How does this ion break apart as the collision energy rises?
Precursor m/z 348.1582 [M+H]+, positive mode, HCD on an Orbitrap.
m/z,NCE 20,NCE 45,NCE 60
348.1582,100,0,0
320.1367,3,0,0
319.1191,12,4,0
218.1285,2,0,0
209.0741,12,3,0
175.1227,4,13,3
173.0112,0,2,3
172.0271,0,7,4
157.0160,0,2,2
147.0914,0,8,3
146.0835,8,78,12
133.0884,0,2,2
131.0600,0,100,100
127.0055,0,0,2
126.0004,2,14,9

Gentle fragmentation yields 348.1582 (C17H23ClN5O+) as the main ion, while stronger fragmentation makes 131.0600 (C8H7N2+) the main ion.
What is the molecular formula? C17H22ClN5O
Name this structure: 4-chloro-N'-[4-(diethylamino)benzylidene]-1,3-dimethyl-1H-pyrazole-5-carbohydrazide
Candidate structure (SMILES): CCN(CC)c1ccc(C=NNC(=O)c2c(Cl)c(C)nn2C)cc1
